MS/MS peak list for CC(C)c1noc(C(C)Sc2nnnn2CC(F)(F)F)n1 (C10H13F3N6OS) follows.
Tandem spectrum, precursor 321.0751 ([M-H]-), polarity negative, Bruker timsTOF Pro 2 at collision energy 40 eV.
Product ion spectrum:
<peaks>
68.996; 40%
103.011; 3%
123.018; 100%
152.027; 8%
169.043; 2%
</peaks>
Ion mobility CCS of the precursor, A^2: 161.6
